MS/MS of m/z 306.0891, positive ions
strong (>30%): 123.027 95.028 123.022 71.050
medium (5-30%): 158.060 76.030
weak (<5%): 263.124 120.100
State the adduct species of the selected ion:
[M+H]+
Possible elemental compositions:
C14H12FN3O4 (+2.1 ppm), C11H19ClF3NOS (-3.2 ppm), C10H17ClN5O2P (+3.2 ppm), C8H13FN7O3P (+5.5 ppm), C12H9F2N7O (-6.0 ppm); 54 CHNOPSFCl formulas within 10 ppm
Top-ranked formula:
C14H12FN3O4
Moieties:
carboxylic acid, amide, benzene ring, aryl fluoride
Putative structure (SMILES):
O=C(NC1CC(C(=O)O)C1)c1noc(-c2cccc(F)c2)n1
Instrument:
Bruker timsTOF Pro 2
Which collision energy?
40 eV
CCS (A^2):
258.0
